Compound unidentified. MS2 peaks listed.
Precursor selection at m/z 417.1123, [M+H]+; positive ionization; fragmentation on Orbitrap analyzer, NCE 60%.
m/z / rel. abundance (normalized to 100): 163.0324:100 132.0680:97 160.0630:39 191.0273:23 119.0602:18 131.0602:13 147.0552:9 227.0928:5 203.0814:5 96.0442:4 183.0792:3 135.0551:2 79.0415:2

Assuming [M+H]+, subtracting the adduct gives 417.1123 - 1.0073 = 416.1050 Da for the neutral.
Even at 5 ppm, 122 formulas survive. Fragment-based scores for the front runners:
C13H20N8O4S2 +0.3 ppm, 100%
C11H20ClF2N8O3P -0.6 ppm, 100%
C17H21FN2O7S -0.8 ppm, 100%
C21H16N6O2S -1.3 ppm, 100%
C15H15F3N6O5 -1.4 ppm, 100%
Same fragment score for C21H16N6O2S and C13H20N8O4S2; reported formula C21H16N6O2S (error -1.3 ppm, RDBE 17).
My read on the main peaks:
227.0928 C12H11N4O+, loss of C9H6N2OS
191.0273 C9H7N2OS+, loss of C12H10N4O
163.0324 C8H7N2S+, loss of C13H10N4O2
160.0630 C9H8N2O+, loss of C12H9N4OS
147.0552 C8H7N2O+, loss of C13H10N4OS
132.0680 C8H8N2+, loss of C13H9N4O2S
131.0602 C8H7N2+, loss of C13H10N4O2S
119.0602 C7H7N2+, loss of C14H10N4O2S
Annotated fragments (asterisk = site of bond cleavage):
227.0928 *c1n[nH]c(=O)c2cc(-c3ccc(C)cc3)nn12
191.0273 *SCc1cc(=O)n2ccccc2n1
160.0630 *Cc1cc(=O)n2ccccc2n1
147.0552 *c1cc(=O)n2ccccc2n1
ID: Cc1ccc(-c2cc3c(=O)[nH]nc(SCc4cc(=O)n5ccccc5n4)n3n2)cc1  FORMULA: C21H16N6O2S
A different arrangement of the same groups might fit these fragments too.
